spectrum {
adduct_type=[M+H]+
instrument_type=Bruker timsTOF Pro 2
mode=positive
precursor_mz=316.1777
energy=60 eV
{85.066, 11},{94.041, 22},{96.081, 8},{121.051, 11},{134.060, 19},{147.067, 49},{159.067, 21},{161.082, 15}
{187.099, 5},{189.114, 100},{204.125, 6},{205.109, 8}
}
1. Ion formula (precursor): C16H22N5O2+
2. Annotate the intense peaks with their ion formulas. 205.109 C10H13N4O+; 204.125 C10H14N5+; 189.114 C10H13N4+; 187.099 C10H11N4+; 94.041 C4H4N3+; 85.066 C5H9O+
3. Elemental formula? C16H21N5O2
4. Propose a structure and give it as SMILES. c1nc(C2CCCC2)nc(N)c1-c1noc(C(OC)C2CC2)n1
